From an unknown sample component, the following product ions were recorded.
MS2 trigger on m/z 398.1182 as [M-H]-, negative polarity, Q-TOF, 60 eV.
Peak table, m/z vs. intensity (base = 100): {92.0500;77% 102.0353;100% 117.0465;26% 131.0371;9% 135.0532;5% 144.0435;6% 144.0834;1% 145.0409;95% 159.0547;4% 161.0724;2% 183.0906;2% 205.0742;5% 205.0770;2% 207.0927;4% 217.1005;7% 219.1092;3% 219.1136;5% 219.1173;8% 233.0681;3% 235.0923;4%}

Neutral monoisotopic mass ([M-H]-): 398.1182 + 1.0073 = 399.1255 Da
Searched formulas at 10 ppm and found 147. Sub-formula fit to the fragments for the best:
C20H21N3O4S +0.5 ppm, 100%
C15H24F2NO7P -0.9 ppm, 100%
C13H21N9O2S2 -1.2 ppm, 100%
C19H19FN5O2P -1.4 ppm, 100%
C13H18F5N7S -2.5 ppm, 100%
The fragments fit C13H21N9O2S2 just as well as C20H21N3O4S, but the true formula is C20H21N3O4S (+0.5 ppm, RDBE 12).
Peak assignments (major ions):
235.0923 C12H15N2OS-, loss of C8H5NO3
219.1136 C12H15N2O2-, loss of C8H5NO2S
159.0547 C9H7N2O-, loss of C11H13NO3S
145.0409 C8H5N2O-, loss of C12H15NO3S
117.0465 C7H5N2-, loss of C13H15NO4S
102.0353 C7H4N-, loss of C13H16N2O4S
92.0500 C6H6N-, loss of C14H14N2O4S
Output: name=2-[(4-cyanophenyl)methanesulfonamido]-N-[(oxolan-2-yl)methyl]benzamide; formula=C20H21N3O4S; smiles=N#Cc1ccc(CS(=O)(=O)Nc2ccccc2C(=O)NCC2CCCO2)cc1
